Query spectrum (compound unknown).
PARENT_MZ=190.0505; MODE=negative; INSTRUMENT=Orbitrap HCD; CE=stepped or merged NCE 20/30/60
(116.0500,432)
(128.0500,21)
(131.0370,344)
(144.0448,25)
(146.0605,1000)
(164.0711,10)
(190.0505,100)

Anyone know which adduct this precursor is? [M-H]-. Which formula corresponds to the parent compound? C10H9NO3. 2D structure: c12ccccc1N(CC(=O)O)C(=O)C2. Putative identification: 2-(2-oxo-2,3-dihydro-1H-indol-1-yl)acetic acid.
